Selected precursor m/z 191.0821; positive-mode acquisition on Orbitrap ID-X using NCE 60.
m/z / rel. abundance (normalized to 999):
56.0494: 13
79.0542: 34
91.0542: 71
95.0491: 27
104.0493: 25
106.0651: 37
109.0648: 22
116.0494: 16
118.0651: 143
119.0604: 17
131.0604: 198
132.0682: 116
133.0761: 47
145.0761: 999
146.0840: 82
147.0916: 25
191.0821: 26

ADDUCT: [M+H]+
FORMULA: C10H10N2O2
SMILES: c1cc(C)cc2c1ncn2CC(=O)O
NAME: 2-(6-methyl-1H-1,3-benzodiazol-1-yl)acetic acid
